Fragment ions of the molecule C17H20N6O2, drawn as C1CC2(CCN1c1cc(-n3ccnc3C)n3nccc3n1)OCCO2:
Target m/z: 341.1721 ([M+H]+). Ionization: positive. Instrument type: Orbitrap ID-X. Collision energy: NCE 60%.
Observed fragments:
strong (>30%): 83.060 [C4H7N2+] 227.104 [C11H11N6+]
medium (5-30%): 42.034 [C2H4N+] 78.034 [C5H4N+] 79.041 [C5H5N+] 99.044 [C5H7O2+] 106.029 165.066 173.082 [C9H9N4+] 186.077 [C9H8N5+] 200.093 [C10H10N5+] 256.119 297.145 [C15H17N6O+] 300.145 341.171 [C17H21N6O2+]
